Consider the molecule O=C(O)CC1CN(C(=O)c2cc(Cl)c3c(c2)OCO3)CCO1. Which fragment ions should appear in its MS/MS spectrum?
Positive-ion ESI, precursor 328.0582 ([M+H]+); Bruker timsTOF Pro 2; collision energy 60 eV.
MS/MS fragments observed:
#Mass	Abund (%)	annotation
72.984	12
96.984	2	C5H2Cl+
99.000	100	C5H4Cl+
124.979	3	C6H2ClO+
154.990	83	C7H4ClO2+
182.985	48	C8H4ClO3+
CCS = 170.5
